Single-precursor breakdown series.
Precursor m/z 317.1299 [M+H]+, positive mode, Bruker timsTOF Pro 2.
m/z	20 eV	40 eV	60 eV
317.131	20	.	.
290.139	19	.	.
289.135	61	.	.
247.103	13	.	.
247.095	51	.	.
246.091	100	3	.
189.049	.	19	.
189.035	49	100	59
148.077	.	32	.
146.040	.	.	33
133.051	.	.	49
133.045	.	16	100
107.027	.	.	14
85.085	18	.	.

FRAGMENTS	289.135 C16H18FN2O2+, 189.035 C11H6FO2+, 133.051 C8H7NO+, 133.045 C9H6F+
FORMULA	C17H17FN2O3
SMILES	CC1C(=O)NCCCN1C(=O)c1ccc(-c2ccc(F)cc2)o1
